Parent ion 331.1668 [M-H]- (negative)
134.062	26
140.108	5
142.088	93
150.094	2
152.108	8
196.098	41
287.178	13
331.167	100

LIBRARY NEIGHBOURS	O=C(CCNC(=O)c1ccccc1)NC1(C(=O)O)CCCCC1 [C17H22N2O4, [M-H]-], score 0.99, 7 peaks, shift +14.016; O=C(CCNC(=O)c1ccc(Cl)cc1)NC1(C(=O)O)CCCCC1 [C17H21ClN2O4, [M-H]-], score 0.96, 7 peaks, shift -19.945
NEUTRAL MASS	332.1736
FORMULA	C18H24N2O4
FRAGMENTS	287.178 C17H23N2O2-, 196.098 C10H14NO3-, 152.108 C9H14NO-, 142.088 C7H12NO2-, 134.062 C8H8NO-
SMILES	Cc1ccccc1C(=O)NCCC(=O)NC1(C(=O)O)CCCCC1
INSTRUMENT	Bruker timsTOF Pro 2
COLLISION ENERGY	20/40/60 eV combined
CCS	182.8
